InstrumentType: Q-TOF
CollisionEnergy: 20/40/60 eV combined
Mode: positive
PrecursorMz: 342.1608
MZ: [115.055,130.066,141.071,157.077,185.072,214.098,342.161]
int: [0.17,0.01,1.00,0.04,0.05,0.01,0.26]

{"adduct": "[M+H]+", "neutral_mass": "341.1528", "precursor_ion": "C22H20N3O+", "fragments": "185.072 C11H9N2O+; 157.077 C10H9N2+; 141.071 C11H9+", "formula": "C22H19N3O", "rdbe": "15", "groups": "amide, benzene ring, pyrazole", "smiles": "O=C(Cc1ccc(-n2cccn2)cc1)NCc1ccc2ccccc2c1"}
